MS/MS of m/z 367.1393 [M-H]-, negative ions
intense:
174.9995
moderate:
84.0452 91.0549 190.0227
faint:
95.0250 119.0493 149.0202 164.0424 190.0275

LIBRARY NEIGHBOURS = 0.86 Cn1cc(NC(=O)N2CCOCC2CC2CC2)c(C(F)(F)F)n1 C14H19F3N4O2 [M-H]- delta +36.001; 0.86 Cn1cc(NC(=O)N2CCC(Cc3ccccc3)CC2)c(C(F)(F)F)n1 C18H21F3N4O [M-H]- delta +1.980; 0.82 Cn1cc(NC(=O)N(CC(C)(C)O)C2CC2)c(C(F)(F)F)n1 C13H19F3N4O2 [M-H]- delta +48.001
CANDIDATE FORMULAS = C11H25Cl2F3N6 (-1.1 ppm), C17H19F3N4O2 (+1.5 ppm), C16H30Cl2N2OS (+2.7 ppm), C16H24ClF3N2O2 (-3.4 ppm); 88 CHNOPSFCl formulas within 10 ppm
FORMULA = C17H19F3N4O2
SMILES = Cn1cc(NC(=O)N2CCOC(Cc3ccccc3)C2)c(C(F)(F)F)n1
INSTRUMENT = Bruker timsTOF Pro 2
COLLISION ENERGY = 40 eV
CCS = 188.2
